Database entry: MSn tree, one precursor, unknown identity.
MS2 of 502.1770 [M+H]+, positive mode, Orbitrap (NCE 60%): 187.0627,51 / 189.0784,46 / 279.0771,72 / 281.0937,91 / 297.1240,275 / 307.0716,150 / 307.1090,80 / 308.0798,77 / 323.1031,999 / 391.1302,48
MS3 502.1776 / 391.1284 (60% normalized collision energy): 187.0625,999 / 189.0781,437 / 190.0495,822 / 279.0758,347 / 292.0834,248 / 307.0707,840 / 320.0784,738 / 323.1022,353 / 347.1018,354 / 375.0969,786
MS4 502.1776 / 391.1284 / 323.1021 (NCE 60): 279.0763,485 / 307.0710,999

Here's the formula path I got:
C28H25FN3O5+, minus C6H6FN gives C22H19N2O5+, minus C4H4O gives C18H15N2O4+
Give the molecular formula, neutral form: C28H24FN3O5
Structural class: Organic oxygen compounds > Organooxygen compounds > Ethers
What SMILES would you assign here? c1cc(F)ccc1NC(=O)C1(C(=O)Nc2ccc(Oc3ccnc4cc(OC)c(OC)cc34)cc2)CC1
Best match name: Cabozantinib
